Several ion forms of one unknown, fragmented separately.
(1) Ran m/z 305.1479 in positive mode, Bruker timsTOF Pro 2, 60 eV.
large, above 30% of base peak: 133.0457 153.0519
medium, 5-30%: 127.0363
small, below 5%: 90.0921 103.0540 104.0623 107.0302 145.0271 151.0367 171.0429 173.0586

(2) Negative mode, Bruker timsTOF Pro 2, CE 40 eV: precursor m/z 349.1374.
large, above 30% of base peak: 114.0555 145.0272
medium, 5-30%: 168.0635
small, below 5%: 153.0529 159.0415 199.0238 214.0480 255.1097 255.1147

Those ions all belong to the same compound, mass 304.1406 from 305.1479 as [M+H]+, 304.1392 from 349.1374 as [M+HCOO]-.
- Give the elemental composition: C14H19F3N2O2
- Main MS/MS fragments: from the [M+H]+ precursor, 104.0623 C8H8+; 90.0921 C4H12NO+
- Report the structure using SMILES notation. CCC(CO)NC(=O)NC(C)c1ccc(C(F)(F)F)cc1
